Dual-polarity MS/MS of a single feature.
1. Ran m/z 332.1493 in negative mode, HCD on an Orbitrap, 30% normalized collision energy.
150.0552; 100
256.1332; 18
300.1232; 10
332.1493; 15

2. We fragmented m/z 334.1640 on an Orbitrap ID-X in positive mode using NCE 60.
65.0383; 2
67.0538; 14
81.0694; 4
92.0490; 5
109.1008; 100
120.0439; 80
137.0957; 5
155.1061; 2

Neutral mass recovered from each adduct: 333.1566 from 332.1493 as [M-H]-, 333.1567 from 334.1640 as [M+H]+.
Formula: C18H23NO5
Fragments: from the [M+H]+ precursor, 137.0957 C9H13O+, 120.0439 C7H6NO+, 109.1008 C8H13+, 92.0490 C6H6N+, 67.0538 C5H7+
Smiles: COC(=O)c1ccccc1NC(=O)C1CCC(C)(C(=O)O)C1(C)C
